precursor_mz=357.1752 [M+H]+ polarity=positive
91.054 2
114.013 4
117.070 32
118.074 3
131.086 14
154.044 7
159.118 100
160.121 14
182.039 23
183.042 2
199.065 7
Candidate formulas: C19H24N4OS (+2.4 ppm), C11H20N10O4 (+2.9 ppm), C17H34Cl2OS (-7.9 ppm); 60 CHNOPSFCl formulas within 10 ppm
Composition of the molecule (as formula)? C19H24N4OS
Tentative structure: CC(NC(=O)CSc1nncn1C1CC1)c1ccc2c(c1)CCCC2
Proper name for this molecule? 2-[(4-cyclopropyl-4H-1,2,4-triazol-3-yl)sulfanyl]-N-[1-(5,6,7,8-tetrahydronaphthalen-2-yl)ethyl]acetamide
Instrument: Bruker timsTOF Pro 2
CE: 40 eV
Collision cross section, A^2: 194.4
